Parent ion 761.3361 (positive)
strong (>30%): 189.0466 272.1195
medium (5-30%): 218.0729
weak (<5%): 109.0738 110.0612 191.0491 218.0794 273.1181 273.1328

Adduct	[2M+H]+
Formula	C21H21FN4O2
Groups	amide; benzene ring; pyridine; piperidine; pyrazole; aryl fluoride
Smiles	Cc1cccnc1OC1CCN(C(=O)c2ccn(-c3ccccc3F)n2)CC1
Instrument	Bruker timsTOF Pro 2
Collision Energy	60 eV
Ccs	282.3
